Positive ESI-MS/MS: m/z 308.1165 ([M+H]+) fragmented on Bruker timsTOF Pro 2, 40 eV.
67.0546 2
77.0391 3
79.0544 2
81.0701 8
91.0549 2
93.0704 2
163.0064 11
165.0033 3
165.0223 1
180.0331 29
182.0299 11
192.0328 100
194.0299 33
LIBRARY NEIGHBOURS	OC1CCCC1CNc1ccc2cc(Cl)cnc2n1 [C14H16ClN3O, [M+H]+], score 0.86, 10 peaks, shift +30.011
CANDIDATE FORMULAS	C8H18ClN9S (-0.7 ppm), C15H18ClN3O2 (+1.5 ppm), C16H13N5O2 (+7.5 ppm), C18H14FN3O (-9.3 ppm); 41 CHNOPSFCl formulas within 10 ppm
FORMULA	C15H18ClN3O2
FRAGMENTS	192.0328 C9H7ClN3+, 180.0331 C8H7ClN3+, 163.0064 C8H4ClN2+, 81.0701 C6H9+
NAME	4-{2-[(6-chloro-1,8-naphthyridin-2-yl)amino]ethyl}oxan-4-ol
SMILES	OC1(CCNc2ccc3cc(Cl)cnc3n2)CCOCC1
